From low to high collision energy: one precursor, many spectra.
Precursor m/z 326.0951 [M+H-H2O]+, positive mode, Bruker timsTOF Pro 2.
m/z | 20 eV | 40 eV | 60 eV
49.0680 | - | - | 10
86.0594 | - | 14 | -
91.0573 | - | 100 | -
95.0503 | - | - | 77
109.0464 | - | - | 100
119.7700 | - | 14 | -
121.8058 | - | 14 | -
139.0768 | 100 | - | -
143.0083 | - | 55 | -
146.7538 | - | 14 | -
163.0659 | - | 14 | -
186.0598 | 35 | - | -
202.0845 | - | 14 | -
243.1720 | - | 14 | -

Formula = C16H19ClFNO4
Name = 3-[2-(2-chloro-4-fluorophenyl)acetamido]-2-(oxan-4-yl)propanoic acid
Smiles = O=C(Cc1ccc(F)cc1Cl)NCC(C(=O)O)C1CCOCC1
